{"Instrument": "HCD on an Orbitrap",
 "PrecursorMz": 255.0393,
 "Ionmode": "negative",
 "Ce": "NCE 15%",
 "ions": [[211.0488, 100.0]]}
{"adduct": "[M-H]-", "formula": "C11H7F3N2O2", "fragments": "211.0488 C10H6F3N2-", "groups": "carboxylic acid, benzene ring, pyrazole, trifluoromethyl", "smiles": "O=C(O)c1cnn(-c2ccccc2)c1C(F)(F)F"}
